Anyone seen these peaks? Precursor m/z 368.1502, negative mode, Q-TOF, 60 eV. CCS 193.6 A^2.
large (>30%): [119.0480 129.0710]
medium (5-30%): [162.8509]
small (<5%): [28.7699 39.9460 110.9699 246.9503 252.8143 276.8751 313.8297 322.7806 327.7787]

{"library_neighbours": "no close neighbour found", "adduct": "[M-H]-", "neutral_mass": "369.1576", "formula": "C21H23NO5", "fragments": "129.0710 C10H9-; 119.0480 C8H7O-", "smiles": "COc1ccc(CNC(=O)C2(c3ccccc3)CCOCC2)cc1C(=O)O", "name": "2-methoxy-5-{[(4-phenyloxan-4-yl)formamido]methyl}benzoic acid"}
